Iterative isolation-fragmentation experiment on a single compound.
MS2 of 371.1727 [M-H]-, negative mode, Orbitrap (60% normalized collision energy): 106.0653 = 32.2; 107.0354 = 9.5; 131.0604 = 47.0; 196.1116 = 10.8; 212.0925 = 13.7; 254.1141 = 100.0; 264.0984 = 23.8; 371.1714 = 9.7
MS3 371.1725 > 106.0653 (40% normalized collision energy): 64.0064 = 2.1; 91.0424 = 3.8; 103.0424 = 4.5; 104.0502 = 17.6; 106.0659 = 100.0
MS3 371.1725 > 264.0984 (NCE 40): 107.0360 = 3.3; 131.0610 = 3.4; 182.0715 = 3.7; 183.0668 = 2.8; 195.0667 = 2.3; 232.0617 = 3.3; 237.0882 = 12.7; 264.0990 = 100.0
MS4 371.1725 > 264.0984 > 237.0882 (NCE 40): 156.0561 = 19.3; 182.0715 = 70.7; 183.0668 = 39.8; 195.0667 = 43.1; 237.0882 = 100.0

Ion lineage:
C20H19N8- -(C13H11N7)-> C7H8N-
C20H19N8- -(C7H9N)-> C13H10N7- -(CHN)-> C12H9N6-
Q: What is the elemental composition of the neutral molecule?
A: C20H20N8
Q: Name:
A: GNF-Pf-285
Q: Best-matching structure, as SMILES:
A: Cc1ccc(Nc2nc3c(N)nnc(N)c3nc2Nc2ccc(C)cc2)cc1
